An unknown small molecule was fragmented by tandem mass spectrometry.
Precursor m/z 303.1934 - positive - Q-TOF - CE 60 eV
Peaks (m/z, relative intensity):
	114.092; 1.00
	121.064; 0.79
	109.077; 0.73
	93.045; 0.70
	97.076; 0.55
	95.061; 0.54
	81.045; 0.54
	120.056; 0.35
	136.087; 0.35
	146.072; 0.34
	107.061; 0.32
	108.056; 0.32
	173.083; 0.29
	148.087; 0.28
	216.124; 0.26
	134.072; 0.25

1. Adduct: [M+H]+
2. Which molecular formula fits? C15H22N6O
3. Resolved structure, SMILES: n1cc(NCCNC(=O)C(C)C)nc(-n2nc(C)cc2C)c1
